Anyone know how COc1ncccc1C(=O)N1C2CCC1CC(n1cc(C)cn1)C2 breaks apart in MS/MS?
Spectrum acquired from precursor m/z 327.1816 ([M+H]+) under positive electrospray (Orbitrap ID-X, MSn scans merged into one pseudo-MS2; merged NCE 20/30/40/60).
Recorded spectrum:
{"mz": [42.0338, 53.0385, 65.0259, 66.0099, 68.0493, 80.0493, 93.0208, 95.0126, 108.0442, 136.0391, 245.1286, 327.1820],
 "RelativeIntensity": [12, 15, 21, 24, 8, 9, 31, 28, 25, 100, 14, 23],
 "label": ["", "C4H5+", "C4H3N+", "", "C4H6N+", "C5H6N+", "C5H3NO+", "", "C6H6NO+", "C7H6NO2+", "C14H17N2O2+", "C18H23N4O2+"]}
